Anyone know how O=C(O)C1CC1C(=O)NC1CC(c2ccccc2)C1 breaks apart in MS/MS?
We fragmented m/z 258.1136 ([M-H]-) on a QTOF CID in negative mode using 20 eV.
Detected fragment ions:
- Large: 110.0605 [C6H8NO-]	258.1133 [C15H16NO3-]	214.1238 [C14H16NO-]
- Medium: 83.0497 [C5H7O-]
- Small: 84.0448 [C4H6NO-]	240.1010 [C15H14NO2-]
CCS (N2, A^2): 186.6
